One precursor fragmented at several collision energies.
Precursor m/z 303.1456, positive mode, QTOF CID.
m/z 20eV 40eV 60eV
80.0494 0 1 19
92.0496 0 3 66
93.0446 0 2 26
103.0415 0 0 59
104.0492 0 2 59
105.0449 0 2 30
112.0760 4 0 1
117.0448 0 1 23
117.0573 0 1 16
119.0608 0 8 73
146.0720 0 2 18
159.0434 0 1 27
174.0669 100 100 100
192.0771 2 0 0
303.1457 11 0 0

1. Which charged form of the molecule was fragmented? [M+H]+
2. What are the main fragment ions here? 174.0669 C9H8N3O+, 146.0720 C8H8N3+, 117.0448 C7H5N2+, 93.0446 C5H5N2+, 92.0496 C6H6N+, 80.0494 C5H6N+
3. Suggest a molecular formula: C15H18N4O3
4. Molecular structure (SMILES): Cn1ncc(C(=O)NC2CCC(C(=O)O)C2)c1-n1cccc1
5. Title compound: 3-[1-methyl-5-(1H-pyrrol-1-yl)-1H-pyrazole-4-amido]cyclopentane-1-carboxylic acid
